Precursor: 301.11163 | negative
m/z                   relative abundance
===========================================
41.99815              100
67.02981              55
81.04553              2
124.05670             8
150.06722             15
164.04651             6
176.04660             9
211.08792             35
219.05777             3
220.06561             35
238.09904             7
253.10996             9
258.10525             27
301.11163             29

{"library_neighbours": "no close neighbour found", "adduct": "[M-H]-", "formula": "C15H15FN4O2", "fragments": "220.06561 C11H9FN2O2-, 67.02981 C3H3N2-, 41.99815 CNO-", "smiles": "Cc1ccc(F)c(N2C(=O)NC(C)(Cn3cccn3)C2=O)c1", "instrument": "Orbitrap ID-X", "collision_energy": "NCE 30%"}
